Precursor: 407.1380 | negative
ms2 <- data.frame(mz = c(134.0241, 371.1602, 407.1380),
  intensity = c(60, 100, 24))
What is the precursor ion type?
[M+Cl]-
Anyone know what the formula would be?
C20H24N2O5
IHD?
10
In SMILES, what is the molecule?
O=C(COc1cccc(NC(=O)c2cc(OC)c(C)c(OC)c2)c1)N(C)C
Instrument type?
Orbitrap ID-X
Which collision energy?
NCE 15/20/60 merged
